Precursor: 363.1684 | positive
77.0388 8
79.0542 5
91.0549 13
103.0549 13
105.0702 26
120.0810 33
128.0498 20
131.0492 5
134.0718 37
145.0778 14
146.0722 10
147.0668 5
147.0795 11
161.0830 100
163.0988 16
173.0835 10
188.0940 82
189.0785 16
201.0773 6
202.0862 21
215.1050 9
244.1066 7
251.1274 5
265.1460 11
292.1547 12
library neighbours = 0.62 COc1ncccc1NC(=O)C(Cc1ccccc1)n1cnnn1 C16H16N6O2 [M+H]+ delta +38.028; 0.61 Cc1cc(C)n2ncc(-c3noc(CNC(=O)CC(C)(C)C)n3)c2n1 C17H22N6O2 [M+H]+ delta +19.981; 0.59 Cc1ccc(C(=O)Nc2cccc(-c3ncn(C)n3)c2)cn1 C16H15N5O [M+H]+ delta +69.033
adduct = [M+H]+
neutral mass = 362.1604
formula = C18H18N8O
fragments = 188.0940 C9H10N5+, 161.0830 C8H9N4+, 134.0718 C7H8N3+
smiles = Cc1nn(C)c2ncc(NC(=O)C(Cc3ccccc3)n3cnnn3)cc12
instrument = Bruker timsTOF Pro 2
collision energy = 40 eV
ccs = 194.7
